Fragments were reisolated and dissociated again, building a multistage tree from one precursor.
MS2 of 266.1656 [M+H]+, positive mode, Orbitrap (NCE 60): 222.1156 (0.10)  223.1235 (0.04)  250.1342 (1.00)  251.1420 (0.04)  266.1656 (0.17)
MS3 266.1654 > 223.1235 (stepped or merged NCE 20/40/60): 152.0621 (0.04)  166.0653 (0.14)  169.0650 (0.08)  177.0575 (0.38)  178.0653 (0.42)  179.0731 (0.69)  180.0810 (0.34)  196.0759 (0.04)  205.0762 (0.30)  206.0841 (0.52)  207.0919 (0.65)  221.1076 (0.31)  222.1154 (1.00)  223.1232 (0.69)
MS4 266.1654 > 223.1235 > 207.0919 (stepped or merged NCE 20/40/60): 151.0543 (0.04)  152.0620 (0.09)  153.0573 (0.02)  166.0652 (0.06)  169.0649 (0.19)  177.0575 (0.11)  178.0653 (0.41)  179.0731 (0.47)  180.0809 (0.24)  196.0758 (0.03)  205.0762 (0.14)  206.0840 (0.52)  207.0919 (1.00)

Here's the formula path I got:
C17H20N3+ -(C2H5N)-> C15H15N2+ -(CH4)-> C14H11N2+
Formula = C17H19N3
Class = Organoheterocyclic compounds > Quinolines and derivatives > Benzoquinolines
Smiles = CN(C)c1ccc2cc3ccc(N(C)C)cc3nc2c1
Name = Acridine orange
